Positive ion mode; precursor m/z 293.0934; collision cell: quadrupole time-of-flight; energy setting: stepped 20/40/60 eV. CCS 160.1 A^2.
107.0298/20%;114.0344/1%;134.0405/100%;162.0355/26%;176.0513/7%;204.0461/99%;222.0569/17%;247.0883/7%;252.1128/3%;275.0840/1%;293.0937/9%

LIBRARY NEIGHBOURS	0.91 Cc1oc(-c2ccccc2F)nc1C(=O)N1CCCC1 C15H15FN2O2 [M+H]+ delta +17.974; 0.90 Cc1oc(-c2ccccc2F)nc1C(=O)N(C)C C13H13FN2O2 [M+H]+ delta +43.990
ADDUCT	[M+H]+
FORMULA	C14H13FN2O4
FRAGMENTS	204.0461 C11H7FNO2+; 162.0355 C9H5FNO+; 134.0405 C8H5FN+
NAME	2-{1-[2-(2-fluorophenyl)-5-methyl-1,3-oxazol-4-yl]-N-methylformamido}acetic acid
SMILES	Cc1oc(-c2ccccc2F)nc1C(=O)N(C)CC(=O)O
